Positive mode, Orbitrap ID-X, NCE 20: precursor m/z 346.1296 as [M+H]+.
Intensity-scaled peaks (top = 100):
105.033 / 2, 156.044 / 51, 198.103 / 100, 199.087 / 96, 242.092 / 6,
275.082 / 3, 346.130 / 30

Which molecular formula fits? C19H15N5O2
Identify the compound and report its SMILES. O=C(NCCn1nnc2ccccc2c1=O)c1ccc2ncccc2c1
